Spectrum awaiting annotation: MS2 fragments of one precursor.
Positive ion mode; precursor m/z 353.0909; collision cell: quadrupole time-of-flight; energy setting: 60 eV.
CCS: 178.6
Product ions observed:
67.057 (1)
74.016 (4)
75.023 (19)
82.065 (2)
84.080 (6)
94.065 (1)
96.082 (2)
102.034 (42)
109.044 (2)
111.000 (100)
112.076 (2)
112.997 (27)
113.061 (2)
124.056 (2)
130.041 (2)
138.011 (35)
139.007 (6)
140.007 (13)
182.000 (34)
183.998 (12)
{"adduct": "[M+H]+", "formula": "C16H17ClN2O5", "smiles": "COC(=O)C1CCN(C(=O)Cn2c(=O)oc3cc(Cl)ccc32)CC1"}
